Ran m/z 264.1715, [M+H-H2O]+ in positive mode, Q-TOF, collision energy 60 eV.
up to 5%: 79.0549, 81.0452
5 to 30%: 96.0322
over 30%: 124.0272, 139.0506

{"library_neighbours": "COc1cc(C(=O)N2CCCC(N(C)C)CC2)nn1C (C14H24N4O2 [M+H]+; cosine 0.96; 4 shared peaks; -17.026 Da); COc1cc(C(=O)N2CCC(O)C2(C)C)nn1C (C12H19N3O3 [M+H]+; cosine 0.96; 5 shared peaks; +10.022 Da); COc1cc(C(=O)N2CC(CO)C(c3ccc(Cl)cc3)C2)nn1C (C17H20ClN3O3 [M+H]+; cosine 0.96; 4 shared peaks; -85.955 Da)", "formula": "C14H23N3O3", "precursor_ion": "C14H22N3O2+", "smiles": "COc1cc(C(=O)NCC2(O)CCCC2(C)C)nn1C"}
